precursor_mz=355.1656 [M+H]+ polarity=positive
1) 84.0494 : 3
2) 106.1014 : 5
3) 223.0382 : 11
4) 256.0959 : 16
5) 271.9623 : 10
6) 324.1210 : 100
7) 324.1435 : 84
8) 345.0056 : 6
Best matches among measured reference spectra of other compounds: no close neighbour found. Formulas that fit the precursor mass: C20H22N2O4 (+1.0 ppm), C21H18N6 (-2.7 ppm), C20H22F4O (-6.6 ppm), C23H24ClF (+9.2 ppm); 67 CHNOPSFCl formulas within 10 ppm. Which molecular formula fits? C20H22N2O4. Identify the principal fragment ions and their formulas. 324.1210 C19H18NO4+, 256.0959 C15H14NO3+. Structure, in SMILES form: c1cc(NC(=O)c2cc(C3CC3)oc2C2CC2)c(C(=O)NC)cc1OC. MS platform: Bruker timsTOF Pro 2. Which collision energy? 20 eV. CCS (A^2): 268.8.
